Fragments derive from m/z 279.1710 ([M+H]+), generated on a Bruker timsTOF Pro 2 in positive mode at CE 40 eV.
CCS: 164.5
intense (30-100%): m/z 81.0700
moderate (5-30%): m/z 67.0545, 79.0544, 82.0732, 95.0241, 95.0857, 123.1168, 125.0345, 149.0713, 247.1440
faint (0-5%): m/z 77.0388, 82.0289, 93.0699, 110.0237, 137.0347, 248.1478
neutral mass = 278.1630
formula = C15H22N2O3
groups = amide, methoxy, pyrrolidine
smiles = COCc1nocc1C(=O)N1CCCC1C1CCCC1
